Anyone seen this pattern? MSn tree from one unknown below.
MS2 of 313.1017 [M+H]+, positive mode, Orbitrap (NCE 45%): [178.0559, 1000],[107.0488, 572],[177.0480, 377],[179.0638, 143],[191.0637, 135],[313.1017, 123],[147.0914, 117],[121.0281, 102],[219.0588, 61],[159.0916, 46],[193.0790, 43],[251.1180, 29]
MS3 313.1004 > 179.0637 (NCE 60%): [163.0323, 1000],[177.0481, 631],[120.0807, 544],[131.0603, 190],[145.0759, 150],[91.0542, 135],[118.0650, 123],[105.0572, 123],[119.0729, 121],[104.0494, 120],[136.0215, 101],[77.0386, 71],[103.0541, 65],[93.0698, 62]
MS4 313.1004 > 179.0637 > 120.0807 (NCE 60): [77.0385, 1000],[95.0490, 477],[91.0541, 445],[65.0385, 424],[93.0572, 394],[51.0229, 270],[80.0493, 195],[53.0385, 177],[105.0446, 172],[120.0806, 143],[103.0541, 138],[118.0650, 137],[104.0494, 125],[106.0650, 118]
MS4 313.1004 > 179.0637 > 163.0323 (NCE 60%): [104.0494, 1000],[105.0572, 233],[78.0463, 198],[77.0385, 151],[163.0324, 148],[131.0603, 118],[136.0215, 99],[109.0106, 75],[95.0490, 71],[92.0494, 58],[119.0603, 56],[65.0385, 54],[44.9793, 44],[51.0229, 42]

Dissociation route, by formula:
C17H17N2O2S+ -(C8H6O2)-> C9H11N2S+ -(CHNS)-> C8H10N+
C17H17N2O2S+ -(C8H6O2)-> C9H11N2S+ -(CH4)-> C8H7N2S+
formula	C17H16N2O2S
smiles	c1(C(=O)CSc2nc3cc(C)c(C)cc3[nH]2)ccc(O)cc1
name	2-[(5,6-dimethyl-1H-benzimidazol-2-yl)sulfanyl]-1-(4-hydroxyphenyl)ethanone
